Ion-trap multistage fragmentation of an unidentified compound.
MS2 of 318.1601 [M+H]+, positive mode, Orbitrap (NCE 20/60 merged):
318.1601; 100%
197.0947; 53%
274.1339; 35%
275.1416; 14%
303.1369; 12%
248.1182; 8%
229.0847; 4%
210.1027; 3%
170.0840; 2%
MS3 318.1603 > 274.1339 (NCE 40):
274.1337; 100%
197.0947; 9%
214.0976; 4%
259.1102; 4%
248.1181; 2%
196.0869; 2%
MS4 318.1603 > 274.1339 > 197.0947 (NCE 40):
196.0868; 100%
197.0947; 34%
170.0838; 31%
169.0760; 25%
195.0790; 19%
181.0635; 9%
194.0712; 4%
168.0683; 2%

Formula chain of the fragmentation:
C20H20N3O+ -(C2H4O)-> C18H16N3+ -(C6H5)-> C12H11N3+
1. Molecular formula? C20H19N3O
2. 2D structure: COc1ccc(N2C(C)=Nc3ccc(C)c4nc(C)cc2c34)cc1
